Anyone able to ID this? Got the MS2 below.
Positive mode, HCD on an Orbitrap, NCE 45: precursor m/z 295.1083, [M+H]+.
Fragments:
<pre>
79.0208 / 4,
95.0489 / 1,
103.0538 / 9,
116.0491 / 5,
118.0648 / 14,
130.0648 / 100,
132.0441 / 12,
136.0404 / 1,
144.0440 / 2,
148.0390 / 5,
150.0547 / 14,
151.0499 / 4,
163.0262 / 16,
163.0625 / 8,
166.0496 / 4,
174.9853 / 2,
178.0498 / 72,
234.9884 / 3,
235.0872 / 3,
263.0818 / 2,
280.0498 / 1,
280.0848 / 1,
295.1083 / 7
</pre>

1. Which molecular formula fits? C17H14N2O3
2. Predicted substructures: lactam; phenol; methoxy; benzene ring
3. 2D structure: COc1cc2c(cc1O)N=CC1Cc3ccccc3N1C2=O
